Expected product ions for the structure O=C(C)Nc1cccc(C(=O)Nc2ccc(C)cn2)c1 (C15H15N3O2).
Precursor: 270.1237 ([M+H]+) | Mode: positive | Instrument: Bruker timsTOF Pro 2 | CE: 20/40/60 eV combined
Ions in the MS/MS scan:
270.124:100[C15H16N3O2+] 252.114:89[C15H14N3O+] 162.056:74[C9H8NO2+] 92.050:71[C6H6N+] 134.060:52[C8H8NO+] 65.039:17 110.060:17 143.061:15 93.034:12 106.065:7[C7H8N+] 79.054:6[C6H7+] 102.034:5[C7H4N+] 210.103:4[C13H12N3+] 77.038:4[C6H5+]
Ion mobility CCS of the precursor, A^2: 163.2
